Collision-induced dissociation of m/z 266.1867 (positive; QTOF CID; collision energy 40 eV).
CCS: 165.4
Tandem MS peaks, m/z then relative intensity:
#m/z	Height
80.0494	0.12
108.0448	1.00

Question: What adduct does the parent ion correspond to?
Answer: [M+H]+
Question: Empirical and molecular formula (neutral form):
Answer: C14H23N3O2
Question: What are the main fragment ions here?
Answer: 108.0448 C6H6NO+, 80.0494 C5H6N+
Question: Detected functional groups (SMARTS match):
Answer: amide; alcohol; tertiary amine; piperazine
Question: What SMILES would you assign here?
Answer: CCC(O)CN1CCN(C(=O)c2cccn2C)CC1
